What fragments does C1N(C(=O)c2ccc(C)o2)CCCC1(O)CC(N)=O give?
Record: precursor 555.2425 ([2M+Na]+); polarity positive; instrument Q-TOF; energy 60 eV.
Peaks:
high, 30-100%: [289.1153 [C13H18N2NaO4+]; 230.0799 [C11H13NNaO3+]]
mid, 5-30%: [248.0893 [C11H15NNaO4+]]
Collision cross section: 223.5
